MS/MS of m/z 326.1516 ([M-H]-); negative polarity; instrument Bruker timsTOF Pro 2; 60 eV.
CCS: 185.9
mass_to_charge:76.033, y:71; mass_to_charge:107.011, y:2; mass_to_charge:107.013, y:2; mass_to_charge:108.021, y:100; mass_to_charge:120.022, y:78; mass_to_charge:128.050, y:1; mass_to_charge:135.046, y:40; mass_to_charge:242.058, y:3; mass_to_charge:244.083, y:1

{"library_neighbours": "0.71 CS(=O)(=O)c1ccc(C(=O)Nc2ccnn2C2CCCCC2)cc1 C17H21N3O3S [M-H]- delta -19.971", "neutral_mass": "327.1583", "candidate_formulas": "C12H27Cl2N5O (-1.2 ppm), C18H21N3O3 (+1.8 ppm), C12H23F2N3O5 (-5.2 ppm), C18H24ClF2N (+7.2 ppm); 36 CHNOPSFCl formulas within 10 ppm", "formula": "C18H21N3O3", "fragments": "120.022 C5H2N3O-, 108.021 C4H2N3O-, 76.033 C6H4-", "smiles": "COC(=O)c1ccc(C(=O)Nc2ccnn2C2CCCCC2)cc1"}
